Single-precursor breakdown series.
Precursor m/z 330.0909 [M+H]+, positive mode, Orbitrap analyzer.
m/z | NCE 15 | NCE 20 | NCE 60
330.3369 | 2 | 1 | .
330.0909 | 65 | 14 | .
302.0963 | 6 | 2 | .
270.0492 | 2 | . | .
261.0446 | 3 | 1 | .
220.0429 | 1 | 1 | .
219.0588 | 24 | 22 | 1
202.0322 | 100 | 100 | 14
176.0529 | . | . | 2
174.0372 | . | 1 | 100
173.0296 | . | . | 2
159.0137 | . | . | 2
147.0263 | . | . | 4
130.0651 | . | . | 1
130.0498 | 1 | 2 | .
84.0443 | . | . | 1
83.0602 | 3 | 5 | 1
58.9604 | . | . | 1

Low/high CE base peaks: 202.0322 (C11H8NOS+) / 174.0372 (C10H8NS+).
MS2 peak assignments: 219.0588 C11H11N2OS+, 202.0322 C11H8NOS+, 174.0372 C10H8NS+
From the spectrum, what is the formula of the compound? C16H15N3O3S
Assigned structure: Cc1csc(-c2cccc(C(=O)NC3CCC(=O)NC3=O)c2)n1
